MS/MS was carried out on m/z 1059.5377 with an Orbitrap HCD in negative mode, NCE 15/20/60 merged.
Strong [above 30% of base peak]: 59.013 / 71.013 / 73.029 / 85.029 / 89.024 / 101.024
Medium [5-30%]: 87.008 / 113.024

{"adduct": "[M+HCOO]-", "formula": "C51H82O20", "np_class": "Terpenoids > Steroids", "name": "Formosanin C", "smiles": "CC1CCC2(OC1)OC1CC3C4CC=C5CC(OC6OC(CO)C(OC7OC(C)C(OC8OC(C)C(O)C(O)C8O)C(O)C7O)C(O)C6OC6OC(C)C(O)C(O)C6O)CCC5(C)C4CCC3(C)C1C2C"}
